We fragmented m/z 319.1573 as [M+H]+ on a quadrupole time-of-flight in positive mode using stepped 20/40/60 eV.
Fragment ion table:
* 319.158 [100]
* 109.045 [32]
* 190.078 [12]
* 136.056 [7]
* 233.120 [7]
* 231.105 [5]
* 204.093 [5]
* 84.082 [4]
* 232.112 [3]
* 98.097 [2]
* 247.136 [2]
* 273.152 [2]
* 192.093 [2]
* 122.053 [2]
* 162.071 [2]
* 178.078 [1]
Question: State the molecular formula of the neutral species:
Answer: C16H19FN4O2
Question: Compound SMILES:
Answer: CCC(C(=O)O)N1CCn2c(Cc3ccccc3F)nnc2C1
